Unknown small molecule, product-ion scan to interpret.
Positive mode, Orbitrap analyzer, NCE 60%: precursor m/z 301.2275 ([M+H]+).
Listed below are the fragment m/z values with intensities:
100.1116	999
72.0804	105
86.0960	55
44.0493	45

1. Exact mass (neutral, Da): 300.2202
2. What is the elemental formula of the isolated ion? C19H29N2O+
3. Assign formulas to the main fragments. 100.1116 C6H14N+, 86.0960 C5H12N+, 72.0804 C4H10N+
4. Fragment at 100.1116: C6H14N+
5. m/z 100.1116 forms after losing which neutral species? C13H15NO
6. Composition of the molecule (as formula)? C19H28N2O
7. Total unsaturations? 7
8. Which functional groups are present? amide, tertiary amine, benzene ring
9. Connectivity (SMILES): CCN(CC)C(C)C(=O)Nc1c2c(cc3c1CCC3)CCC2
